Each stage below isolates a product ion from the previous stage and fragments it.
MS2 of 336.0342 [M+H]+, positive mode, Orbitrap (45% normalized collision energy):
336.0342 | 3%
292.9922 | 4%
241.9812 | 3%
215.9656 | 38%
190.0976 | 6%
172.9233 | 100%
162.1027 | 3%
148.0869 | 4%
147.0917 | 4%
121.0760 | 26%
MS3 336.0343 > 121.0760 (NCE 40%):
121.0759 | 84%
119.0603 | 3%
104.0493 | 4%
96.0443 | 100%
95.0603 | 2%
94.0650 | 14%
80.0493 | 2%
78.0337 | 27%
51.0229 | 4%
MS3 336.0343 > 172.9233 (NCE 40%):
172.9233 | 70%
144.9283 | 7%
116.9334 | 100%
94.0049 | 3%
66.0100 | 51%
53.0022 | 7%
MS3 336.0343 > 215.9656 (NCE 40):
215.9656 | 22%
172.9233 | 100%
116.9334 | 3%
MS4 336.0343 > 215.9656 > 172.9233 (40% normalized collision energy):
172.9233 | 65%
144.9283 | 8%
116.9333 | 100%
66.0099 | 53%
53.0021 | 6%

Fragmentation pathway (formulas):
C14H15BrN3O2+ -(C7H6BrNO2)-> C7H9N2+
C14H15BrN3O2+ -(C9H13N3)-> C5H2BrO2+
C14H15BrN3O2+ -(C7H8N2)-> C7H7BrNO2+ -(C2H5N)-> C5H2BrO2+
What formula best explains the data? C14H14BrN3O2. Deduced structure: O=C(c1ccc(Br)o1)N1CCN(c2ccccn2)CC1.
